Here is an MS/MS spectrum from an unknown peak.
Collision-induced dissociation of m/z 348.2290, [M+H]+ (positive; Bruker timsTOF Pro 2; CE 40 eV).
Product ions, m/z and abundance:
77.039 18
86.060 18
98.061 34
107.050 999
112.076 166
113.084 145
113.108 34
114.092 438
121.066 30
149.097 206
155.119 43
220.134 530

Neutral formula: C19H29N3O3
Identity: N-[2-(4-acetylpiperazin-1-yl)ethyl]-3-(4-hydroxyphenyl)-2,2-dimethylpropanamide
Output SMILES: CC(=O)N1CCN(CCNC(=O)C(C)(C)Cc2ccc(O)cc2)CC1
